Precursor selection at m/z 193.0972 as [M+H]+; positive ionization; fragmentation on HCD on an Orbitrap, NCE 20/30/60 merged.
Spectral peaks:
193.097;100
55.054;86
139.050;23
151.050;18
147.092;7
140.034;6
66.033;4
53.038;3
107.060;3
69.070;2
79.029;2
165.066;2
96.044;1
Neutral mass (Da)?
192.0899
Major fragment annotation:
151.050 C7H7N2O2+; 147.092 C9H11N2+; 139.050 C6H7N2O2+; 55.054 C4H7+; 53.038 C4H5+
List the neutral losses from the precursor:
CH2O2 (formic acid (or H2O + CO)) to 147.092
So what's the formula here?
C10H12N2O2
IHD?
6
Which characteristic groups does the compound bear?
carboxylic acid; aniline nitrogen; pyridine
Predicted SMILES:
O=C(O)c1ccnc(NC2CCC2)c1
